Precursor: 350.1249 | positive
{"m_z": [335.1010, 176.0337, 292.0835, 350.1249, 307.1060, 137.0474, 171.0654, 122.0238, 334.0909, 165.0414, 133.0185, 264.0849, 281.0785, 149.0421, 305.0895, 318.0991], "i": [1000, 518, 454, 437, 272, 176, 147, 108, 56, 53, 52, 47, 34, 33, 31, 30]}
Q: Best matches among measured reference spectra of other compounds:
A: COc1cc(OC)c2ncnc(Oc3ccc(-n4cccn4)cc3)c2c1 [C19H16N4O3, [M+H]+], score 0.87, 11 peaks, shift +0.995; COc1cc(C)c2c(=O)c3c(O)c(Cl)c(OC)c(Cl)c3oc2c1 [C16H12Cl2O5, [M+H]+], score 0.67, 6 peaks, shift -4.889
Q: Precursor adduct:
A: [M+H]+
Q: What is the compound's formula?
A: C18H15N5O3
Q: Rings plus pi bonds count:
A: 14
Q: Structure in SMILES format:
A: O(c1ccc(-n2cncn2)cc1)c1ncnc2c(OC)cc(OC)cc12
Q: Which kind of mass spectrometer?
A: Bruker timsTOF Pro 2
Q: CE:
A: 40 eV
Q: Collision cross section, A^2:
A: 189.0
